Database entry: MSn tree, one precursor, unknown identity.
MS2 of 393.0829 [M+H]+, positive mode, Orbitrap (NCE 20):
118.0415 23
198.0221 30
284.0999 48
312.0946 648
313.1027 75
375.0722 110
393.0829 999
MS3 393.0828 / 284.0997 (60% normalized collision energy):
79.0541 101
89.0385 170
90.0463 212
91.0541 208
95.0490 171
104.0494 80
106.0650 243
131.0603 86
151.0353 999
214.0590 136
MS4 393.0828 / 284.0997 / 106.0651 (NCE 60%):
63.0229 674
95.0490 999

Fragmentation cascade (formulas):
C17H15F2N4O3S+, minus CH3NO3S gives C16H12F2N3+, minus C9H4F2N2 gives C7H8N+
{"formula": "C17H14F2N4O3S", "smiles": "NS(=O)(=O)Cc1ccc(C(=O)Nc2cc(-c3cc(F)cc(F)c3)[nH]n2)cc1"}
